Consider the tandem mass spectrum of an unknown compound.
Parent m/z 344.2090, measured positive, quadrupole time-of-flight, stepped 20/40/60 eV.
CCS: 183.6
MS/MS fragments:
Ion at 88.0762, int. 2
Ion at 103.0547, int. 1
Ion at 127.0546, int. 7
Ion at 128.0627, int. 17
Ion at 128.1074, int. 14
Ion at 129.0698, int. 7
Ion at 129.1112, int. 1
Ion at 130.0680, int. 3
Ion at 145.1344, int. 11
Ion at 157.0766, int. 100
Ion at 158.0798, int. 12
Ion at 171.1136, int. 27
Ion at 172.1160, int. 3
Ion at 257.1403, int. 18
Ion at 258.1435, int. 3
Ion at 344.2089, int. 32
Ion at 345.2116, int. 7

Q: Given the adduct [M+H]+, what is the neutral mass? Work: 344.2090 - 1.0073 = 343.2017 Da.
Mass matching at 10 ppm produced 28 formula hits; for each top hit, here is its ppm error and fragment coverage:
C15H26FN5O3 -0.7 ppm, 36%
C16H30N3O3P -2.2 ppm, 31%
C9H27FN9O2P +2.3 ppm, 92%
C18H25N5O2 +2.6 ppm, 93%
C23H25N3 -9.1 ppm, 57%
The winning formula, C18H25N5O2, shows a +2.6 ppm deviation and RDBE 9.
What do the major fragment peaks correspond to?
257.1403 C14H17N4O+, loss of morpholine (C4H9NO)
171.1136 C8H15N2O2+, loss of C10H11N3
157.0766 C10H9N2+, loss of C8H17N3O2
145.1344 C7H17N2O+, loss of C11H9N3O
128.1074 C7H14NO+, loss of C11H12N4O
Each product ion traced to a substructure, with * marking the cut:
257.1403 *C(C)CNC(=O)NCc1ccc(-c2ccn[nH]2)cc1
171.1136 *C(=O)NCC(C)N1CCOCC1
157.0766 *Cc1ccc(-c2ccn[nH]2)cc1
145.1344 *NCC(C)N1CCOCC1
Our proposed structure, CC(CNC(=O)NCc1ccc(-c2ccn[nH]2)cc1)N1CCOCC1, matches the formula C18H25N5O2.
